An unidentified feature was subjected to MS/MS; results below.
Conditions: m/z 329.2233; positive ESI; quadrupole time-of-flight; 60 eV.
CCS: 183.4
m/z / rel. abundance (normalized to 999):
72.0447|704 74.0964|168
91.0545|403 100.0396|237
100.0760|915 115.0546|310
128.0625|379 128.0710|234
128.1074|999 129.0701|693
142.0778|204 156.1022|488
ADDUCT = [M+H]+
FORMULA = C20H28N2O2
SMILES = CCN(CC)C(=O)CCC(=O)N1CC2(CCC2)C1c1ccccc1
